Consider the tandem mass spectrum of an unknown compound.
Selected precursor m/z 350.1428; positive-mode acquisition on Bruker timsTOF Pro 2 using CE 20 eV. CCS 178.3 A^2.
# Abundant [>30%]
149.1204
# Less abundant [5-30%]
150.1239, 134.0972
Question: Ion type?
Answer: [M+H]+
Question: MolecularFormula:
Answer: C18H23NO4S
Question: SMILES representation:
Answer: CCc1cccc(CC)c1NS(=O)(=O)c1cc(OC)ccc1OC
Question: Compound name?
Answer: N-(2,6-diethylphenyl)-2,5-dimethoxybenzene-1-sulfonamide
